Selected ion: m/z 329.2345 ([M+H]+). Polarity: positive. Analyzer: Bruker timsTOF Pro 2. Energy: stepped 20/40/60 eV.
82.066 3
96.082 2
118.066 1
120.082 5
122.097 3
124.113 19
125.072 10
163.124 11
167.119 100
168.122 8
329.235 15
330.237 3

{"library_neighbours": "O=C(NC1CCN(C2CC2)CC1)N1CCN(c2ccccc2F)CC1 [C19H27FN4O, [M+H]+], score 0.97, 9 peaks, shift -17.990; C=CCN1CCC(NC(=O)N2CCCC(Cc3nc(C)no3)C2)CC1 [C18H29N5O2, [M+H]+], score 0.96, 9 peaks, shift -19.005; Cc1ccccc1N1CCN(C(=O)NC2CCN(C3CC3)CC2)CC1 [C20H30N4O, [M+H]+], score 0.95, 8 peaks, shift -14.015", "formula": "C19H28N4O", "precursor_ion": "C19H29N4O+", "groups": "tertiary amine, aniline nitrogen, urea, benzene ring, piperidine, piperazine", "smiles": "C=CCN1CCC(NC(=O)N2CCN(c3ccccc3)CC2)CC1"}
